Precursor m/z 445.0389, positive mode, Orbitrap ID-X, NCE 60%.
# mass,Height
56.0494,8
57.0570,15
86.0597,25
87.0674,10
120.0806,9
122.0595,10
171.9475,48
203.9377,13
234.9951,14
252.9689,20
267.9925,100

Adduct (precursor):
[M+H]+
Identify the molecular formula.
C18H18Cl2N2O5S
Substructure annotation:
amide; methoxy; sulfonamide; benzene ring; morpholine; aryl chloride
Structure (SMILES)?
C(=O)(Nc1ccc(OC)cc1)c1cc(S(=O)(=O)N2CCOCC2)c(Cl)cc1Cl
